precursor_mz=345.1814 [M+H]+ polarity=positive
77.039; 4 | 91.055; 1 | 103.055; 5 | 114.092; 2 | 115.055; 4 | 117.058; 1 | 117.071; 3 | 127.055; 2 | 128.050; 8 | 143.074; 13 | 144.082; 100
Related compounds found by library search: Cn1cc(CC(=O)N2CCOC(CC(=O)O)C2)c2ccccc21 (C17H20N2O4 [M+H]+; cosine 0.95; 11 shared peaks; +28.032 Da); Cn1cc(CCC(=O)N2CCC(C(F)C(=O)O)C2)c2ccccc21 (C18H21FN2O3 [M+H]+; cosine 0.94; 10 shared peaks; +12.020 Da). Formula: C19H24N2O4. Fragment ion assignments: 144.082 C10H10N+; 143.074 C10H9N+; 128.050 C9H6N+; 115.055 C9H7+; 77.039 C6H5+. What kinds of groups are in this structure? carboxylic acid; amide; benzene ring; indole. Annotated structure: Cn1cc(CC(=O)N(CCC(=O)O)CC2CCCO2)c2ccccc21. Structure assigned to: 3-[2-(1-methyl-1H-indol-3-yl)-N-[(oxolan-2-yl)methyl]acetamido]propanoic acid. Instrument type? Bruker timsTOF Pro 2. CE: 60 eV. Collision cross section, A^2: 182.2.
